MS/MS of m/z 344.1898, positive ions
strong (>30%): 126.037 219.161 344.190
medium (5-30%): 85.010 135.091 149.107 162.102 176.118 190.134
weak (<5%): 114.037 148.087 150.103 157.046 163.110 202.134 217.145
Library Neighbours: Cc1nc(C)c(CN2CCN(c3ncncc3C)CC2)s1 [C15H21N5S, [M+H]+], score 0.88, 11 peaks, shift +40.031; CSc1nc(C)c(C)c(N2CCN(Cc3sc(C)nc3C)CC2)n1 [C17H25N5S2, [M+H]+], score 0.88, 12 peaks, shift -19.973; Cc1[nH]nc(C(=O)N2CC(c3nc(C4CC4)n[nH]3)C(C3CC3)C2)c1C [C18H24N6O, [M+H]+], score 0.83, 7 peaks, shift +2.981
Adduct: [M+H]+
Candidate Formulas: C15H23F2N5O2 (+1.6 ppm), C18H25N5S (-1.6 ppm), C20H26ClN3 (+2.9 ppm), C14H28ClF2N3O2 (-3.8 ppm), C10H24ClF2N9 (+4.1 ppm); 18 CHNOPSFCl formulas within 5 ppm
Formula: C18H25N5S
Smiles: c1(C)nc(C)c(CN2CCN(c3ncnc4c3CCCC4)CC2)s1
Instrument: Orbitrap ID-X
Collision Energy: stepped or merged NCE 20/30/60
